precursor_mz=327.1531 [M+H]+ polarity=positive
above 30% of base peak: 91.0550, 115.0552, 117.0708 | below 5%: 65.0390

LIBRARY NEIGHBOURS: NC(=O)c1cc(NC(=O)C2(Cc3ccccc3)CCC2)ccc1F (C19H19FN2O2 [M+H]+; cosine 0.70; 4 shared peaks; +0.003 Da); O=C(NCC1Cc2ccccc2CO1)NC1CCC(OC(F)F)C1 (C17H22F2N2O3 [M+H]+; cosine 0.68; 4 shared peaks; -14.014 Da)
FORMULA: C19H22N2OS
GROUPS: amide; benzene ring; piperidine; thiazole
SMILES: Cc1csc(C2CCN(C(=O)C3(c4ccccc4)CC3)CC2)n1
INSTRUMENT: Bruker timsTOF Pro 2
COLLISION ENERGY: 60 eV
CCS: 171.6
